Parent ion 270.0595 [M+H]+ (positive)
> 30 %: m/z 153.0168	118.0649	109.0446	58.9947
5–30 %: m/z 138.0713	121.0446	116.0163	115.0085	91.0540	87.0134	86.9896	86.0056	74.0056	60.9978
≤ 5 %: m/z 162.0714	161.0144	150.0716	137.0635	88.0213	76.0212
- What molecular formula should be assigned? C12H12FNO3S
- Precursor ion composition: C12H13FNO3S+
- Write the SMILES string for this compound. O=C(O)C1CSC(Cc2ccccc2F)C(=O)N1
- Which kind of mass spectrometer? Orbitrap ID-X
- Energy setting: 60% (normalized)
